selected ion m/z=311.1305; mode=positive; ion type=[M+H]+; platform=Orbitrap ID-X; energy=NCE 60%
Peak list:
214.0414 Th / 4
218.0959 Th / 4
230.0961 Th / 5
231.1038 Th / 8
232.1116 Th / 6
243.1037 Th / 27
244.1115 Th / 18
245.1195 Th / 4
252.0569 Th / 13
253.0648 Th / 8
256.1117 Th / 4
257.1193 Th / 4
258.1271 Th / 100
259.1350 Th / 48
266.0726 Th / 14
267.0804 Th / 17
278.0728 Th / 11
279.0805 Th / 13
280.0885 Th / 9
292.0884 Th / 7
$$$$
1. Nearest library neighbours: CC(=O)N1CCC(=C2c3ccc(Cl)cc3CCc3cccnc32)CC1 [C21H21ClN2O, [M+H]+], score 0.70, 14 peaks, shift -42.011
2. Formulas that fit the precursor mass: C17H15FN4O (+0.8 ppm), C19H19ClN2 (-1.5 ppm), C16H22O4S (-2.1 ppm), C12H15F5N4 (+5.0 ppm); 18 CHNOPSFCl formulas within 5 ppm
3. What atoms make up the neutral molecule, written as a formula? C19H19ClN2
4. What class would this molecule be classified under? Benzocycloheptapyridines
5. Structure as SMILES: Clc1ccc2c(c1)CCc1cccnc1C2=C1CCNCC1
6. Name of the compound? Desloratadine
